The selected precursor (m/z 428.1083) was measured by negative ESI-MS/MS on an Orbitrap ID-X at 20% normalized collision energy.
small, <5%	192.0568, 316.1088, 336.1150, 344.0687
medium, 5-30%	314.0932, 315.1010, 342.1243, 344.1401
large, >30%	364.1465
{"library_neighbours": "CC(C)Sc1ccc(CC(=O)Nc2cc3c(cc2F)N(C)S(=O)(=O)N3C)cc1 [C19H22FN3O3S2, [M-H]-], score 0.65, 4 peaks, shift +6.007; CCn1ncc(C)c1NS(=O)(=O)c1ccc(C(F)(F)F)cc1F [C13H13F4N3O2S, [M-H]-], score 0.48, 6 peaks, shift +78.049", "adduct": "[M-H]-", "neutral_mass": "429.1159", "formula": "C21H20FN3O4S", "fragments": "364.1465 C21H19FN3O2-, 344.1401 C21H18N3O2-, 314.0932 C19H12N3O2-", "groups": "amide; aniline nitrogen; sulfonamide; benzene ring; aryl fluoride", "smiles": "CCOc1ccc2ccccc2c1C(=O)Nc1cc2c(cc1F)N(C)S(=O)(=O)N2C"}
